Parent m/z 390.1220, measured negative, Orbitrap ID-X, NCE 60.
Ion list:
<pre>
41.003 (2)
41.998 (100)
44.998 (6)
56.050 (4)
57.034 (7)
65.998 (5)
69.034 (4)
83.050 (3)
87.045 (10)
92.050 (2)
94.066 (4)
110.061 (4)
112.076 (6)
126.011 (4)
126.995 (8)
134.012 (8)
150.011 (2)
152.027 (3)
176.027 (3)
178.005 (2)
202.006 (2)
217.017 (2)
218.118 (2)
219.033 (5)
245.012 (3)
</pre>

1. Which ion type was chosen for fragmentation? [M-H]-
2. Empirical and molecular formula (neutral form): C19H22ClN3O4
3. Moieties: alcohol, methoxy, urea, benzene ring, pyridine, piperidine, aryl chloride
4. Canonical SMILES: COCC1(O)CCN(C(=O)Nc2ccnc(Oc3ccccc3Cl)c2)CC1
